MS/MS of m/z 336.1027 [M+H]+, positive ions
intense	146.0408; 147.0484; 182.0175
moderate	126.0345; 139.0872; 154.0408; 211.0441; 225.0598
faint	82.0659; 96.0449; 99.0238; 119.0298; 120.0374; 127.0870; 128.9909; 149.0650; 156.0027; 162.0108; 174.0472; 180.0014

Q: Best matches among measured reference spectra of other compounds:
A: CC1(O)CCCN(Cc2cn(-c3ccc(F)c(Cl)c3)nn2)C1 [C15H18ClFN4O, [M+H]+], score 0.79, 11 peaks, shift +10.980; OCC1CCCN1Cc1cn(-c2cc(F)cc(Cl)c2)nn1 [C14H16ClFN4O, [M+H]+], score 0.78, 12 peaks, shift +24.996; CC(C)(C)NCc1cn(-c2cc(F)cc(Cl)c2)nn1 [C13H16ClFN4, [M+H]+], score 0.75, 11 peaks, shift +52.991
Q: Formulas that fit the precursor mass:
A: C15H15ClFN5O (+1.5 ppm), C10H23FNO6PS (-4.0 ppm), C12H21N3O4S2 (-5.7 ppm), C13H19FNO6P (+6.0 ppm), C11H21F3NO3PS (+6.7 ppm); 77 CHNOPSFCl formulas within 10 ppm
Q: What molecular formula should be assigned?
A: C15H15ClFN5O
Q: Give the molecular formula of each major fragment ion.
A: 139.0872 C7H11N2O+; 127.0870 C6H11N2O+; 96.0449 C5H6NO+
Q: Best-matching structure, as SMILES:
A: Cc1cc(CN(C)Cc2cn(-c3ccc(F)c(Cl)c3)nn2)no1
Q: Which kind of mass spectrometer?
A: Bruker timsTOF Pro 2
Q: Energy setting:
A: 40 eV
Q: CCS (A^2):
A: 180.8
